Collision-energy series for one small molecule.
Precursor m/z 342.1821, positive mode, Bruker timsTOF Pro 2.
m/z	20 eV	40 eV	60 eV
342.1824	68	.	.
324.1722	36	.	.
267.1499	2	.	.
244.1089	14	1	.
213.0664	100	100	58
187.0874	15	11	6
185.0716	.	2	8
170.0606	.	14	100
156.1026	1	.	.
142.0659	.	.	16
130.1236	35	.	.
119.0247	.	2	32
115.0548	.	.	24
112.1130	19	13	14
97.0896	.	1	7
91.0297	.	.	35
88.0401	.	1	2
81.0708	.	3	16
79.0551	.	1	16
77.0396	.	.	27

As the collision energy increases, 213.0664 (C12H9N2O2+) gives way to 170.0606 (C11H8NO+) as the dominant ion.
Adduct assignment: [M+H]+
Annotate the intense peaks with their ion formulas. 324.1722 C19H22N3O2+; 244.1089 C13H14N3O2+; 213.0664 C12H9N2O2+; 187.0874 C11H11N2O+; 170.0606 C11H8NO+; 142.0659 C10H8N+; 130.1236 C7H16NO+; 119.0247 C6H3N2O+
Suggest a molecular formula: C19H23N3O3
Deduced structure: N(C(=O)N(C)CC1(O)CCCC1)c1cccc(Oc2ccccc2)n1
